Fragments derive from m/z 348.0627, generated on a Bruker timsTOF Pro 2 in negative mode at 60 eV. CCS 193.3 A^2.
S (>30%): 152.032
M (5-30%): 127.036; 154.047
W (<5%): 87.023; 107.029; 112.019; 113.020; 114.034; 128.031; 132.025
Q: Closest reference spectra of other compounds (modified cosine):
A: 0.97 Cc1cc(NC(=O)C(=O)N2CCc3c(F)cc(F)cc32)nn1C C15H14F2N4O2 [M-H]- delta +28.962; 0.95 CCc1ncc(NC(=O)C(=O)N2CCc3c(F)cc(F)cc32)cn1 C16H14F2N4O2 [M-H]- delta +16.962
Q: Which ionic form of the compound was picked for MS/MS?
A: [M-H]-
Q: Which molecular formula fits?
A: C16H13F2N3O2S
Q: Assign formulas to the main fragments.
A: 154.047 C8H6F2N-, 152.032 C8H4F2N-, 127.036 C7H5F2-
Q: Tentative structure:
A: c1(NC(=O)C(=O)N2CCc3c(F)cc(F)cc32)nc(C2CC2)cs1
Q: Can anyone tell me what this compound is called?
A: N-(4-cyclopropyl-1,3-thiazol-2-yl)-2-(4,6-difluoro-2,3-dihydro-1H-indol-1-yl)-2-oxoacetamide
